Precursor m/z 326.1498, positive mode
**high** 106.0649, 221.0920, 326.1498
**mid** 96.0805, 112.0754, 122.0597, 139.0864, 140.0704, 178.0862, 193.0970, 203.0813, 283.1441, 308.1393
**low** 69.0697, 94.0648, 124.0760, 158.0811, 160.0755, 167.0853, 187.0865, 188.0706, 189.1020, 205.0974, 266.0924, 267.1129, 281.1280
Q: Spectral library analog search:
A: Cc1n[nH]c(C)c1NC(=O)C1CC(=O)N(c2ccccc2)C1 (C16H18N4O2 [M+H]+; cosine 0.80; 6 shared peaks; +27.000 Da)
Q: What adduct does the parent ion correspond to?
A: [M+H]+
Q: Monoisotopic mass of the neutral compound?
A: 325.1426
Q: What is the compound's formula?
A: C18H19N3O3
Q: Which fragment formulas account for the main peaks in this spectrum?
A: 308.1393 C18H18N3O2+; 221.0920 C11H13N2O3+; 193.0970 C10H13N2O2+; 178.0862 C10H12NO2+; 139.0864 C7H11N2O+; 122.0597 C7H8NO+; 106.0649 C7H8N+; 96.0805 C6H10N+
Q: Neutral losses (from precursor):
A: H2O (water) to 308.1393
Q: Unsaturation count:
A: 11
Q: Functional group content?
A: amide, lactam, benzene ring
Q: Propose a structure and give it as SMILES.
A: c12c(noc1NC(=O)C1CC(=O)N(c3ccccc3)C1)CCCC2
Q: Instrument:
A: Orbitrap ID-X
Q: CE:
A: 20% (normalized)
